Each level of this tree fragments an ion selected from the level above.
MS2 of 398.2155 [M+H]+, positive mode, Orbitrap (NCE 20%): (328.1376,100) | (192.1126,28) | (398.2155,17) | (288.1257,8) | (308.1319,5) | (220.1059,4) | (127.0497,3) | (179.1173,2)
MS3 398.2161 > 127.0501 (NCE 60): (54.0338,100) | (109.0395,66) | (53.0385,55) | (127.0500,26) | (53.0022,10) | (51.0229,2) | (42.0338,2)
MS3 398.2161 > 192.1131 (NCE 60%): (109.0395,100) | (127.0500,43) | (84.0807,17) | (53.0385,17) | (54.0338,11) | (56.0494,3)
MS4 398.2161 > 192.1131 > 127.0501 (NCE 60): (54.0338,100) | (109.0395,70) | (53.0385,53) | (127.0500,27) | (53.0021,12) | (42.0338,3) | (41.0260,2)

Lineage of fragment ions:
C19H27F3N5O+ -(C9H13F3N2)-> C10H14N3O+
Question: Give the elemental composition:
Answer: C19H26F3N5O
Question: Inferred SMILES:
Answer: CCC(CC)n1nc(C)cc1C(=O)N1CCCC(n2ccc(C(F)(F)F)n2)C1
